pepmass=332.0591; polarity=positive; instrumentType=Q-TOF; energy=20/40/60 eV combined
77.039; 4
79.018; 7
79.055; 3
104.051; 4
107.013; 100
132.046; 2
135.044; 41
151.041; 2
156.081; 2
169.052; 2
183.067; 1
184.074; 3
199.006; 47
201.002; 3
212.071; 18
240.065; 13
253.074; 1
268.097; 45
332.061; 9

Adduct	[M+H-H2O]+
Formula	C16H15NO6S
Smiles	CN(c1ccccc1C(=O)O)S(=O)(=O)c1cccc2c1OCCO2
Name	2-(N-methyl-2,3-dihydro-1,4-benzodioxine-5-sulfonamido)benzoic acid
